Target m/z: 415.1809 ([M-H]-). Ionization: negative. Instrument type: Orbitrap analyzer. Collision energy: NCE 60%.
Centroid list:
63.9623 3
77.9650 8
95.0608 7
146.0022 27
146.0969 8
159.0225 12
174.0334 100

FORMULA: C21H28N4O3S
SMILES: CCn1cnc(S(=O)(=O)N2CCC(C(=O)Nc3cccc4c3CCCC4)CC2)c1
